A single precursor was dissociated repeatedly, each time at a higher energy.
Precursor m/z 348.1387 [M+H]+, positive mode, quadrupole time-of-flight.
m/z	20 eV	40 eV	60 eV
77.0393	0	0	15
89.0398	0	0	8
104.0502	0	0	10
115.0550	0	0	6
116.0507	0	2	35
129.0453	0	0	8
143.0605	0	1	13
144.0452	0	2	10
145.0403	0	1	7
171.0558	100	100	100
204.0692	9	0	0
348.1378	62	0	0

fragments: 171.0558 C10H7N2O+; 143.0605 C9H7N2+; 77.0393 C6H5+
formula: C17H21N3O3S
smiles: CS(=O)(=O)CC1CCCN(C(=O)c2cnn(-c3ccccc3)c2)C1
